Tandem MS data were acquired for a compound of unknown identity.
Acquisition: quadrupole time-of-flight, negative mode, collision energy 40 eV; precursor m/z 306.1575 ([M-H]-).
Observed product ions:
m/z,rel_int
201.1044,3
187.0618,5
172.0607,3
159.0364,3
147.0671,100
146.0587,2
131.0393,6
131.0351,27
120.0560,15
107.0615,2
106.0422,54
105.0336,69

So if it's [M-H]-, the molecule itself is 306.1575 + 1.0073 = 307.1648 Da.
formula_candidates=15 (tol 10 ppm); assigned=C14H21N5O3; error=+1.1 ppm; rdbe=7
Breaking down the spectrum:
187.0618 C9H7N4O-, loss of C5H13NO2
147.0671 C7H7N4-, loss of C7H13NO3
131.0351 C6H3N4-, loss of C8H17NO3
120.0560 C6H6N3-, loss of C8H14N2O3
Here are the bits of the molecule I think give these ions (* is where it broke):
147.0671 *c1c[nH]nc1-c1cnn(C)c1
131.0351 *c1c[nH]nc1-c1cnn(*)c1
Best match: COCCC(COC)NC(=O)c1c[nH]nc1-c1cnn(C)c1 [C14H21N5O3]
